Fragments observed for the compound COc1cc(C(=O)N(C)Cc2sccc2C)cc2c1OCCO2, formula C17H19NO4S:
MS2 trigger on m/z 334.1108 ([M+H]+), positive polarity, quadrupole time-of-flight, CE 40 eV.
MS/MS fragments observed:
- S (above 30% of base peak): 111.0268 193.0502
- M (5-30%): 137.0238 165.0551 179.0705
- W (below 5%): 77.0387 107.0131 113.0225
